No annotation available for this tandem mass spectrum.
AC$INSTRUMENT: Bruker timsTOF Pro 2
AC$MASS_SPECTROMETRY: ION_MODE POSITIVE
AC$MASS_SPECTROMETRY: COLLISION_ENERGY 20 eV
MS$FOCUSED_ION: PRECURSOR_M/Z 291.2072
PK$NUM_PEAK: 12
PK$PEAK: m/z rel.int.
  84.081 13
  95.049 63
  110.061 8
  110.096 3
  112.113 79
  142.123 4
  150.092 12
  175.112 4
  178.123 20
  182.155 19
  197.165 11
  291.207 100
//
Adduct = [M+H-H2O]+
Formula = C17H28N2O3
Smiles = CCC1CN(C(=O)C(C)C)CCC1NCc1ccc(CO)o1
